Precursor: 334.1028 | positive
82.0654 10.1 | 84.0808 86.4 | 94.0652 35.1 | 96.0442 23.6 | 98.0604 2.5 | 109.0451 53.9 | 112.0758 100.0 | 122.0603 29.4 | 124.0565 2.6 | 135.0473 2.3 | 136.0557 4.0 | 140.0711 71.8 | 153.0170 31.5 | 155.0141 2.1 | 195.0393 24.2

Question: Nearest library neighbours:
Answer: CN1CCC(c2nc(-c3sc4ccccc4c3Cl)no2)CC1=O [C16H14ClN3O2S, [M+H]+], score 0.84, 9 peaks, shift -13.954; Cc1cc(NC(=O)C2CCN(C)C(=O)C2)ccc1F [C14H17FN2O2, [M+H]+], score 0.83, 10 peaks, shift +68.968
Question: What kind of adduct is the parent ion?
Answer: [M+H]+
Question: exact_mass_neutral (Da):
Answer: 333.0947
Question: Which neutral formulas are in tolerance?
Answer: C11H19F3NO5P (+0.7 ppm), C16H16FN3O2S (+2.4 ppm), C13H20ClF4NS (+4.2 ppm), C12H25Cl2NO3S (+6.9 ppm); 73 CHNOPSFCl formulas within 10 ppm
Question: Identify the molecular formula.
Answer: C16H16FN3O2S
Question: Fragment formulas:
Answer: 140.0711 C7H10NO2+; 112.0758 C6H10NO+; 109.0451 C7H6F+; 94.0652 C6H8N+; 84.0808 C5H10N+
Question: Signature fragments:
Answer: 109.0451 = fluorobenzyl, 84.0808 = tetrahydropyridinium (piperidine type)
Question: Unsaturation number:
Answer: 10
Question: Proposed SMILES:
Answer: CN1CCC(C(=O)Nc2ncc(-c3cccc(F)c3)s2)CC1=O
Question: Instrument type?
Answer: Bruker timsTOF Pro 2
Question: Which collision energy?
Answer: 60 eV
Question: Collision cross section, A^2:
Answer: 176.9
